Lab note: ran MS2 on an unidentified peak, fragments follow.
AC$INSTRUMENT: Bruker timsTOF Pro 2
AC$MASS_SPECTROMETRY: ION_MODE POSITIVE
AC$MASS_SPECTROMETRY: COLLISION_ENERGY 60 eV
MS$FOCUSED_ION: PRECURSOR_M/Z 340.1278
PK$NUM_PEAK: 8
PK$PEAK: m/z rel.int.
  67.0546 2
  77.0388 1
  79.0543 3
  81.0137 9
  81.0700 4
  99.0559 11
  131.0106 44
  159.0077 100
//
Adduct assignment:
[M+H]+
Elemental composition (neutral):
C16H16F3N3O2
Structural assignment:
Cc1nnc(CC2CCC(NC(=O)c3ccc(F)c(F)c3F)C2)o1
